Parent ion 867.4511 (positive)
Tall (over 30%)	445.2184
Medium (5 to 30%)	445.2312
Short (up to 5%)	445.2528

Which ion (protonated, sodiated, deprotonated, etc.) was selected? [2M+Na]+
Determine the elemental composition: C22H29F3N4O
Label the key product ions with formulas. 445.2184 C22H29F3N4NaO+
Instrument: Bruker timsTOF Pro 2
Which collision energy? 60 eV
CCS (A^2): 282.5
